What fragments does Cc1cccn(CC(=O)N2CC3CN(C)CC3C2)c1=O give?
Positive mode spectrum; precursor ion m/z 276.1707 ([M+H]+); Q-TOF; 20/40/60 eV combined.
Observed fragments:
# over 30%
92.051 [C6H6N+] 122.061 [C7H8NO+] 127.124 [C7H15N2+] 150.056 [C8H8NO2+] 276.172 [C15H22N3O2+]
# 5 to 30%
94.066 [C6H8N+] 125.108 [C7H13N2+]
CCS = 158.3
